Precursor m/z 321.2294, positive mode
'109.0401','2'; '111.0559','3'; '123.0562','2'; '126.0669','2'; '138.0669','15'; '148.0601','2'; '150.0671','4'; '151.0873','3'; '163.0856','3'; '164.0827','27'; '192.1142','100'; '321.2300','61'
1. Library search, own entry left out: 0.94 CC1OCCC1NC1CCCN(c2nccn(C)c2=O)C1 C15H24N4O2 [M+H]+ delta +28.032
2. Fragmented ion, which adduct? [M+H]+
3. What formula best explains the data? C17H28N4O2
4. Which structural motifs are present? secondary amine; piperidine
5. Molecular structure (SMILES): CC1CC(NC2CCCN(c3nccn(C)c3=O)C2)CC(C)O1
6. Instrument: Bruker timsTOF Pro 2
7. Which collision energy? stepped 20/40/60 eV
8. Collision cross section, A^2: 177.3
